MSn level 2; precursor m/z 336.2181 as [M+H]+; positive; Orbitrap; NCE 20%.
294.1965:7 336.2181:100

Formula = C20H25N5
Smiles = c1cnc(-c2cc(C(C)(C)C)cc(C(N)=NC#N)n2)cc1C(C)(C)C
